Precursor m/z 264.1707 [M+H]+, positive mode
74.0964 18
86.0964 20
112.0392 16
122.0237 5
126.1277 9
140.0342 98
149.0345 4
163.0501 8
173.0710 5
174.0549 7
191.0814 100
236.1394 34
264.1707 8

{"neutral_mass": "263.1634", "formula": "C14H21N3O2", "groups": "amide; tertiary amine; pyridine; pyrrolidine", "name": "6-[3-(diethylamino)pyrrolidine-1-carbonyl]-1,2-dihydropyridin-2-one", "smiles": "CCN(CC)C1CCN(C(=O)c2cccc(=O)[nH]2)C1", "instrument": "Orbitrap ID-X", "collision_energy": "NCE 30%"}
